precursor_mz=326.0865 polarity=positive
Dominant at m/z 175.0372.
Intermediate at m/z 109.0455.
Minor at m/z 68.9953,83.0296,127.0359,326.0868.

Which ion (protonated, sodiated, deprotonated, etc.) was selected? [M+H]+. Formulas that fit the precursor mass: C13H10F3N5O2 (+1.7 ppm), C10H12ClN9O2 (-3.2 ppm), C9H17FN5O3PS (+5.7 ppm), C8H16F4N3O4P (-6.9 ppm), C16H7N9 (-9.9 ppm); 69 CHNOPSFCl formulas within 10 ppm. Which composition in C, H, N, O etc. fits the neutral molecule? C13H10F3N5O2. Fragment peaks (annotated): 175.0372 C8H6F3O+. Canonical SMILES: Cn1ncc2c(=O)n(Cc3ccc(OC(F)(F)F)cc3)nnc21. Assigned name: 7-methyl-3-{[4-(trifluoromethoxy)phenyl]methyl}-3H,4H,7H-pyrazolo[3,4-d][1,2,3]triazin-4-one. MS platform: Bruker timsTOF Pro 2. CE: stepped 20/40/60 eV. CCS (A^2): 166.5.
